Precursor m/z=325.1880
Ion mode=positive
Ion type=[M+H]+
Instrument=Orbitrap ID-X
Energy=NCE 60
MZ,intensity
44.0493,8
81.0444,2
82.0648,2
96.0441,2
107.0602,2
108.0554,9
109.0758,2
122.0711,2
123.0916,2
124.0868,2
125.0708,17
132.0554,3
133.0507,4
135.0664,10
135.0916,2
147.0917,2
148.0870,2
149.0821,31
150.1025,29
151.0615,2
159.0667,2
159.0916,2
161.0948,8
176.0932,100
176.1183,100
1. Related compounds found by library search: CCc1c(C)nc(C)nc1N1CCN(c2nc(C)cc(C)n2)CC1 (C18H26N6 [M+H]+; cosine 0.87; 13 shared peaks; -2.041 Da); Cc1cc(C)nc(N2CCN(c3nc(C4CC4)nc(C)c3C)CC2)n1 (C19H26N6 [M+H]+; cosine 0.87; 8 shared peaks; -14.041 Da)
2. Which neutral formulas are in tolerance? C8H21F5N8 (-0.6 ppm), C16H20N8 (-1.1 ppm), C18H23F3N2 (-1.9 ppm), C15H32O3S2 (+4.4 ppm); 12 CHNOPSFCl formulas within 5 ppm
3. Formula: C16H20N8
4. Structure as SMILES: Cc1cc(C)nc(N2CCN(c3ncnc4ncn(C)c34)CC2)n1
